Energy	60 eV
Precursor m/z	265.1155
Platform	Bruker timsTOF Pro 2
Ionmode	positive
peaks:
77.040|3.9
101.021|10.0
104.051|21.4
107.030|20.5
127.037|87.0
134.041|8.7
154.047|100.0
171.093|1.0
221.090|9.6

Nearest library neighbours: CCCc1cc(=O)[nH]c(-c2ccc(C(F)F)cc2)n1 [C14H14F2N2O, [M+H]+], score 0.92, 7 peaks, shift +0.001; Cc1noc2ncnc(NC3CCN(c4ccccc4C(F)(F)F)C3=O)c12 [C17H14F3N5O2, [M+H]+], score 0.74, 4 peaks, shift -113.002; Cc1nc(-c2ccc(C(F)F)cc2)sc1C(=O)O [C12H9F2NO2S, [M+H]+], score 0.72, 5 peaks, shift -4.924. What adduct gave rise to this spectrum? [M+H]+. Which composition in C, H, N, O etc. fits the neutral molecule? C14H14F2N2O. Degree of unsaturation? 8. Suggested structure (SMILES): CCc1nc(-c2ccc(C(F)F)cc2)[nH]c(=O)c1C.
